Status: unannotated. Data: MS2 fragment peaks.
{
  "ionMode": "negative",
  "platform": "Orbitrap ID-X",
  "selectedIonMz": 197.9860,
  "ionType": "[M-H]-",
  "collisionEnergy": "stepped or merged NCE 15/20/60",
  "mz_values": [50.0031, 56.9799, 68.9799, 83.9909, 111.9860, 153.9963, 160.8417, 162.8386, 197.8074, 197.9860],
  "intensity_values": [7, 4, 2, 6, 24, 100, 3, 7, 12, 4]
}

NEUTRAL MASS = 198.9939
PRECURSOR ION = C7H4NO4S-
FRAGMENTS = 153.9963 C6H4NO2S-; 111.9860 C4H2NOS-; 83.9909 C3H2NS-
NEUTRAL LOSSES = CO2 (carbon dioxide) to 153.9963
FORMULA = C7H5NO4S
RDBE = 6
GROUPS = carboxylic acid; lactam; thiophene
SMILES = O=C1COc2sc(C(=O)O)cc2N1
